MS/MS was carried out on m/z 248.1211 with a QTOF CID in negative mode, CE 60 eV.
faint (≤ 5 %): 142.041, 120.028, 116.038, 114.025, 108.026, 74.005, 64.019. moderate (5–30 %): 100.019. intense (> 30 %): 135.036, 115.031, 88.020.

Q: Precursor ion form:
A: [M-H]-
Q: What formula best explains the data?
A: C13H16FN3O
Q: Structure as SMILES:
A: CC(C)C(=O)NCCNc1ccc(C#N)cc1F
